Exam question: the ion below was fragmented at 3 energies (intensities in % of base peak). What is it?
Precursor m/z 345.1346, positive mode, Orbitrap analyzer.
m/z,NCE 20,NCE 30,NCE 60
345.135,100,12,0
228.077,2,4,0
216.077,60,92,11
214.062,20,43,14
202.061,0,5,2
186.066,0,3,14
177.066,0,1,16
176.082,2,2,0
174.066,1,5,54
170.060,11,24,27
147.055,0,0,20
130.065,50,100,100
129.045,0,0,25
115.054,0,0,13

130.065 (C9H8N+) becomes the base peak at high energy, while 345.135 (C20H17N4O2+) holds that role at low energy.
ADDUCT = [M+H]+
FORMULA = C20H16N4O2
SMILES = [nH]1cc(CC2C(=O)NCc3nc4ccccc4c(=O)n32)c2ccccc12
NAME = Glyantrypine
REPORTED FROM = Aspergillus clavatus
